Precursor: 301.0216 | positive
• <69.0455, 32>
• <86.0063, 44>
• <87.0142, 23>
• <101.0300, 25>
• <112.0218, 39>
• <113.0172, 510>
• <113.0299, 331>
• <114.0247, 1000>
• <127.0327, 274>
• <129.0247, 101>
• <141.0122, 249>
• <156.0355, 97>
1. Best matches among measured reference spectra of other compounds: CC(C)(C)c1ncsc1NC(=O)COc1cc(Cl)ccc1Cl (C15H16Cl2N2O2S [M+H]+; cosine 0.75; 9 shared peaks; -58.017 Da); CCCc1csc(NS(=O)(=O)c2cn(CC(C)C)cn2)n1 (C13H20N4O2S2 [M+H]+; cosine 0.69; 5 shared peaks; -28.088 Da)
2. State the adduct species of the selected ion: [M+H]+
3. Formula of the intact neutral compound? C12H10ClFN2O2S
4. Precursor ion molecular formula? C12H11ClFN2O2S+
5. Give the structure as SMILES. Cc1ncsc1NC(=O)COc1ccc(F)c(Cl)c1
6. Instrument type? Bruker timsTOF Pro 2
7. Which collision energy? 40 eV
8. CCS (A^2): 170.1
